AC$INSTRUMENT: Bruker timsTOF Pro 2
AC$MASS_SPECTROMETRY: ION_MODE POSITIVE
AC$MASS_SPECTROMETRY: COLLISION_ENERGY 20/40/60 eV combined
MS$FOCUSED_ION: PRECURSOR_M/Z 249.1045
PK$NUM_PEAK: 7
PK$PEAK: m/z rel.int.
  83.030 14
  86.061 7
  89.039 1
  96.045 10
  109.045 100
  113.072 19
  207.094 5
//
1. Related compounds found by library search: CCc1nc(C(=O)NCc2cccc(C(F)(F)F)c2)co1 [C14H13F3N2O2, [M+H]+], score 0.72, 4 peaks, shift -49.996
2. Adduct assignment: [M+H]+
3. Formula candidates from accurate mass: C13H16N2OS (-4.5 ppm), C13H13FN2O2 (+4.5 ppm), C8H13F5N2O (+9.8 ppm); 16 CHNOPSFCl formulas within 10 ppm
4. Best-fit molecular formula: C13H13FN2O2
5. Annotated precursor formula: C13H14FN2O2+
6. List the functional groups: amide; benzene ring; aryl fluoride
7. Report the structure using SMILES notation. Cc1noc(C)c1NC(=O)Cc1ccccc1F
